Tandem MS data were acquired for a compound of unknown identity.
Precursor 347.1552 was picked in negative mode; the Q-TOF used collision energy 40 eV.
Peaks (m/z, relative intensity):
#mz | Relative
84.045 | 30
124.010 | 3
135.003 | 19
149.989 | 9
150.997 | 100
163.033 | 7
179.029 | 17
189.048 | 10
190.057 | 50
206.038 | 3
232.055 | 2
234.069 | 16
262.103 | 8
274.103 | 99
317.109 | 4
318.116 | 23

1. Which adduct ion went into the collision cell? [M-H]-
2. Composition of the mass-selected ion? C17H23N4O2S-
3. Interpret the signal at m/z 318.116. C15H18N4O2S-
4. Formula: C17H24N4O2S
5. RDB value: 8
6. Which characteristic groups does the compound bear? lactam; urea; thioether; pyridine; piperidine
7. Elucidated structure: CCSc1ccc(NC(=O)N2CCCC(N3CCCC3=O)C2)cn1
